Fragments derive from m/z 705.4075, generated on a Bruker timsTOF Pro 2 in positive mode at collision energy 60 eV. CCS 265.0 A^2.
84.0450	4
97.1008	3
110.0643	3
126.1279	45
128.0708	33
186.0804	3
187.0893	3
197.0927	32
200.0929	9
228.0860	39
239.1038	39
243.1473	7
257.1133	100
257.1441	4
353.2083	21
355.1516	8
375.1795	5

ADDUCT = [2M+H]+
FORMULA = C18H28N2O5
SMILES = O=C(O)CC1CN(C(=O)C2CC(=O)N(C3CCCCCC3)C2)CCO1
